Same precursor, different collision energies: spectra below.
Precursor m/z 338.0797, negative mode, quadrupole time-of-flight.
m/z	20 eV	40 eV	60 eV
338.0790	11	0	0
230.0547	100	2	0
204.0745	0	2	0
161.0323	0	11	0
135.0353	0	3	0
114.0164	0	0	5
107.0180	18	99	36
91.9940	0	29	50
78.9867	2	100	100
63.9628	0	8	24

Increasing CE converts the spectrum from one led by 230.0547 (C9H7F3N3O-) to one led by 78.9867 (CH3O2S-).
Adduct	[M-H]-
Fragments	230.0547 C9H7F3N3O-, 161.0323 C6H4F3N2-, 107.0180 C3H7O2S-, 78.9867 CH3O2S-, 63.9628 O2S-
Formula	C12H16F3N3O3S
Smiles	CC(C(=O)NCCNc1ccc(C(F)(F)F)cn1)S(C)(=O)=O
